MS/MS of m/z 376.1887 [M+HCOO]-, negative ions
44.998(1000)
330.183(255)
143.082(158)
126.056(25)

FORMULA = C18H25N3O3
FRAGMENTS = 330.183 C18H24N3O3-; 143.082 C6H11N2O2-
GROUPS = amide, urea, benzene ring
SMILES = Cc1ccc2c(c1)C(NC(=O)NCC1CCC(C(N)=O)O1)C(C)C2
INSTRUMENT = Orbitrap ID-X
COLLISION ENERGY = NCE 20
